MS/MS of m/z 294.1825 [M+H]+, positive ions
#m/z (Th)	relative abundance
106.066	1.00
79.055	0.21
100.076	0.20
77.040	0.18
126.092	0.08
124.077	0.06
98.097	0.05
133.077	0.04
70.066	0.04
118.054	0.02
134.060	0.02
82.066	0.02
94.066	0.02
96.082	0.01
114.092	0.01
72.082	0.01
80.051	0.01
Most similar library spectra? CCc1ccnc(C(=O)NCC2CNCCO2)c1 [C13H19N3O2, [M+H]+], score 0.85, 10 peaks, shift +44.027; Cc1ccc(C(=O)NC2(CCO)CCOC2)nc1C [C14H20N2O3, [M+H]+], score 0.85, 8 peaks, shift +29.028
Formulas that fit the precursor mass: C12H24FN3O4 (+0.5 ppm), C13H28NO4P (-1.3 ppm), C15H23N3O3 (+4.4 ppm), C10H21F2N7O (-8.0 ppm); 14 CHNOPSFCl formulas within 10 ppm
Formula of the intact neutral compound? C15H23N3O3
Substructure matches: amide, alcohol, tertiary amine, pyridine, morpholine
Elucidated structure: CCc1ccnc(C(=O)NCC(O)CN2CCOCC2)c1
Instrument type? Bruker timsTOF Pro 2
Which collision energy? 60 eV
Collision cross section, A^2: 170.8
